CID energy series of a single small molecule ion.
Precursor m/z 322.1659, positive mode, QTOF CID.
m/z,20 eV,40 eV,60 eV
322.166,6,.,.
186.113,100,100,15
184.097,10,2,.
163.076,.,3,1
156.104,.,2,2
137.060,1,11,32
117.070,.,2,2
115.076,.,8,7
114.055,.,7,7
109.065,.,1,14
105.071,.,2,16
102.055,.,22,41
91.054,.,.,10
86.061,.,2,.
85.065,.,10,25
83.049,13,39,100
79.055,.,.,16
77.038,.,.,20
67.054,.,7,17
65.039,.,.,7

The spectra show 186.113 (C9H16NO3+) as the strongest signal at low energy, with 83.049 (C5H7O+) taking its place at high energy.
adduct: [M+H]+
formula: C17H23NO5
smiles: COc1ccc2c(c1)OCCN(C(=O)COCC1CCOC1)C2
name: 1-(8-methoxy-2,3,4,5-tetrahydro-1,4-benzoxazepin-4-yl)-2-[(oxolan-3-yl)methoxy]ethan-1-one
